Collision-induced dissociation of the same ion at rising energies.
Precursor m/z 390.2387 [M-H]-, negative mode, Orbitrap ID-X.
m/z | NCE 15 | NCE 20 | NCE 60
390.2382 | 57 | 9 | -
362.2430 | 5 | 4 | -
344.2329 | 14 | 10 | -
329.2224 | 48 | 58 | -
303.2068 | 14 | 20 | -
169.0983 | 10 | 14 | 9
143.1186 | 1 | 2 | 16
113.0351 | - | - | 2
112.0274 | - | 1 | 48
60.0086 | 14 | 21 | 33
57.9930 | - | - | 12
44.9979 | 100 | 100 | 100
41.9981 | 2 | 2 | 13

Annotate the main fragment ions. 344.2329 C20H30N3O2-, 329.2224 C20H29N2O2-, 303.2068 C18H27N2O2-, 169.0983 C8H13N2O2-, 143.1186 C7H15N2O-, 112.0274 C4H4N2O2-, 60.0086 CH2NO2-, 57.9930 CNO2-. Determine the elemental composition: C21H33N3O4. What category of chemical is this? Peptidomimetics / Hybrid peptides. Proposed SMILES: CNC(=O)C(NC(=O)C(CCCc1ccccc1)C(C)N(O)C=O)C(C)(C)C.
